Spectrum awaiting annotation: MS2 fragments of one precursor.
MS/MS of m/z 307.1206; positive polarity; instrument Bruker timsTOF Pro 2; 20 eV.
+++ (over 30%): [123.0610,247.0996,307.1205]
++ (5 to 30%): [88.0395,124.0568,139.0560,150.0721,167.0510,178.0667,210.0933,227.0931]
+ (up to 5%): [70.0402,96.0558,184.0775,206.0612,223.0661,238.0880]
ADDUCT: [M+H]+
NEUTRAL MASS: 306.1128
PRECURSOR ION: C14H16FN4O3+
FORMULA: C14H15FN4O3
RDBE: 9
GROUPS: ester, amide, methoxy, benzene ring, aryl fluoride
SMILES: COC(=O)C(NC(=O)C(C)n1cncn1)c1ccccc1F
